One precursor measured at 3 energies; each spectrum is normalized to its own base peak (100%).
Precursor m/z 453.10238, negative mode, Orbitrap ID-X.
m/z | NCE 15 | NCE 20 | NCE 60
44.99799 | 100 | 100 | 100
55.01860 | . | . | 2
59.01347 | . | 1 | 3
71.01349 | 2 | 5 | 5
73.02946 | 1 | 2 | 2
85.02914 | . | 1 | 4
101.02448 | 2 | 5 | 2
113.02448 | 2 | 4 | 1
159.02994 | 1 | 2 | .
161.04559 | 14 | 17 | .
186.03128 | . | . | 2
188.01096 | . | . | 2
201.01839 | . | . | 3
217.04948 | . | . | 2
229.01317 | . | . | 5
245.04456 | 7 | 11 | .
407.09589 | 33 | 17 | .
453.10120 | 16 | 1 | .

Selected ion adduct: [M+HCOO]-. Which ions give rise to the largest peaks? 407.09589 C19H19O10-; 245.04456 C13H9O5-; 161.04559 C6H9O5-; 44.99799 CHO2-. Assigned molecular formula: C19H20O10. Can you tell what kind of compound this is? 1-benzopyrans. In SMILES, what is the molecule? c1(=O)cc(COC2OC(CO)C(O)C(O)C2O)oc2cc3occc3c(OC)c12. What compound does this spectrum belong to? Khelloside.
